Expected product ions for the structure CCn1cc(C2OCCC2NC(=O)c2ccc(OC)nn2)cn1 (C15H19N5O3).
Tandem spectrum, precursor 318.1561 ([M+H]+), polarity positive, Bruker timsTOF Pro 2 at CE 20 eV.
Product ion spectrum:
peak,mass/charge,rel. int.,Annotation
1,81.045,4.3,C4H5N2+
2,109.076,100.0,C6H9N2+
3,137.035,2.4,C6H5N2O2+
4,137.072,2.6,C7H9N2O+
5,164.119,7.4,C9H14N3+
6,165.104,9.2,C9H13N2O+
7,178.062,2.9,C8H8N3O2+
8,204.076,2.3,C10H10N3O2+
9,222.088,30.1,C10H12N3O3+
10,247.119,11.0,
11,300.145,10.7,C15H18N5O2+
12,318.156,19.2,C15H20N5O3+
